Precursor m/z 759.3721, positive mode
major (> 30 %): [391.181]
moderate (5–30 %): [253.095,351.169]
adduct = [2M+Na]+
formula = C19H26F2N2O3
precursor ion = C38H52F4N4NaO6+
fragments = 253.095 C13H14N2NaO2+
rdbe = 7
groups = amide, alcohol, aniline nitrogen, benzene ring, pyrrolidine
smiles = O=C(CC1(O)CCCCC1)NC1CCN(c2ccccc2OC(F)F)C1
instrument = Bruker timsTOF Pro 2
collision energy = stepped 20/40/60 eV
ccs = 267.6
